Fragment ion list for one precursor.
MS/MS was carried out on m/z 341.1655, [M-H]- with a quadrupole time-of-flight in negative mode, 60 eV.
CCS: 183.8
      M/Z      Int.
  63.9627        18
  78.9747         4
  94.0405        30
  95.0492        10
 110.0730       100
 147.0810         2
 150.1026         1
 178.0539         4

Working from [M-H]-: M = 341.1655 + 1.0073 = 342.1728 Da.
10 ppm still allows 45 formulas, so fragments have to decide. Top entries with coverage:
C15H26N4O3S +0.6 ppm, 100%
C15H24ClFN6 -2.1 ppm, 89%
C9H27N8O2PS +3.6 ppm, 95%
C13H31N2O4PS -4.2 ppm, 96%
C21H27O2P -6.1 ppm, 88%
Fragment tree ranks C15H26N4O3S first (+0.6 ppm, RDBE 5).
Key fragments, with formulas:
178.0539 C6H12NO3S-, loss of C9H13N3
110.0730 C5H8N3-, loss of C10H17NO3S
94.0405 C4H4N3-, loss of C11H21NO3S
78.9747 HNO2S-, loss of C15H24N3O
63.9627 O2S-, loss of C15H25N4O
Observed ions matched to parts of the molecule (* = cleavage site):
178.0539 *NS(=O)(=O)CC1CCCCO1
110.0730 *c1nc(C(C)C)nn1*
78.9747 *NS(*)(=O)=O
All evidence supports C15H26N4O3S with the connectivity O1CCCCC1CS(=O)(=O)NC1CCCn2nc(C(C)C)nc21.
